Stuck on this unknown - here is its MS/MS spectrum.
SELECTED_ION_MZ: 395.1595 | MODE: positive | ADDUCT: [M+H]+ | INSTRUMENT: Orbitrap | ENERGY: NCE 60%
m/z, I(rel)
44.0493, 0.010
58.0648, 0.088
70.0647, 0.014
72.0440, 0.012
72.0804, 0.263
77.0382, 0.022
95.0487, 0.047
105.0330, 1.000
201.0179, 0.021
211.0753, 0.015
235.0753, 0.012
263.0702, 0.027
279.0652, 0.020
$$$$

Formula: C22H22N2O5
Smiles: CN(C)CCN1C(=O)C(=O)C(=C(O)c2ccccc2)C1c1ccc2c(c1)OCO2
